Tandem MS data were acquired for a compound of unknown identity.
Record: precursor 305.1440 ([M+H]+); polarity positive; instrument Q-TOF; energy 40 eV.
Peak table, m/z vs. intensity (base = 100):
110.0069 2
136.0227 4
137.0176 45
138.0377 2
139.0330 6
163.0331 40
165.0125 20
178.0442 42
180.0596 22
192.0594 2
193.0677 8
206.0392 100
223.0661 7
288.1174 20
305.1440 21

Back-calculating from [M+H]+, 305.1440 - 1.0073 yields a neutral mass of 304.1367 Da.
There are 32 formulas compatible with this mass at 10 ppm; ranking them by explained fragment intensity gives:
C15H20N4OS +3.1 ppm, 100%
C14H22ClFN2O2 +4.4 ppm, 95%
C13H22FN2O3P +5.0 ppm, 95%
C10H23F2N2O4P +1.2 ppm, 82%
Assigned: C15H20N4OS; ppm error +3.1; rings + double bonds 8.
Observed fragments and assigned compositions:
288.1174 C15H18N3OS+, loss of ammonia (H3N)
223.0661 C9H11N4OS+, loss of C6H10
206.0392 C9H8N3OS+, loss of C6H13N
180.0596 C8H10N3S+, loss of C7H11NO
178.0442 C8H8N3S+, loss of C7H13NO
163.0331 C8H7N2S+, loss of C7H14N2O
In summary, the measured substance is Cc1nc(N)c2c(C)c(C(=O)NCCCC3CC3)sc2n1, of composition C15H20N4OS.
